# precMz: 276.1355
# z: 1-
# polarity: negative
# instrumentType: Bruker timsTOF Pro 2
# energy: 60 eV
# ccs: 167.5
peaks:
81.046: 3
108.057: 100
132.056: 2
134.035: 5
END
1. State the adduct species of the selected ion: [M-H]-
2. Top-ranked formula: C14H19N3O3
3. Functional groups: amide; pyridine
4. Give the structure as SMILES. CC(=O)Nc1cccnc1NC(=O)C1CCCOCC1
